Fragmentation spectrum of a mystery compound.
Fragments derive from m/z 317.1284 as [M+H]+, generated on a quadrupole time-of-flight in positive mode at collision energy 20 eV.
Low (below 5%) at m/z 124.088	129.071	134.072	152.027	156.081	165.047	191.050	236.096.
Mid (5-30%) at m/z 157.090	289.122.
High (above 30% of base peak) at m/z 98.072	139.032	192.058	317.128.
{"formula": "C15H17ClN6", "smiles": "Cc1nc(C)n(Cc2cn(Cc3ccc(Cl)c(C)c3)nn2)n1", "name": "1-({1-[(4-chloro-3-methylphenyl)methyl]-1H-1,2,3-triazol-4-yl}methyl)-3,5-dimethyl-1H-1,2,4-triazole"}
